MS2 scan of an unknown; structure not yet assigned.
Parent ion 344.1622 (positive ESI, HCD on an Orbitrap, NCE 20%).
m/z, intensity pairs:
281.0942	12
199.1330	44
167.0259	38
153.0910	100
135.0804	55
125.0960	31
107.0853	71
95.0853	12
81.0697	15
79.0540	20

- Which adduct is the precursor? [M+NH4]+
- Neutral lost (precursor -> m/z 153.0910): C8H14ClNO2
- Predicted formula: C17H23ClO4
- Suggested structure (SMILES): O1CC1(CCCCCCOc1ccc(Cl)cc1)C(=O)OCC
- Name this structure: Etomoxir
